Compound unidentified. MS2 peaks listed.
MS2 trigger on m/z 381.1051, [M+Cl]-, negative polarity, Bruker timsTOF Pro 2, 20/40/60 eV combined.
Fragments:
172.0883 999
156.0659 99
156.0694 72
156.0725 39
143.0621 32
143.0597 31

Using [M+Cl]-, the arithmetic 381.1051 - 34.9694 gives 346.1357 Da for M.
Taking C16H16F2N6O from the 78 candidates at 10 ppm (+1.0 ppm error, RDBE 11).
So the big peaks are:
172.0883 C10H10N3-, loss of C6H6ClF2N3O
143.0597 C9H7N2-, loss of C7H9ClF2N4O
Our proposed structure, O=C(NCc1ncc(-c2ccccc2)[nH]1)Nc1ccn(CC(F)F)n1, matches the formula C16H16F2N6O.
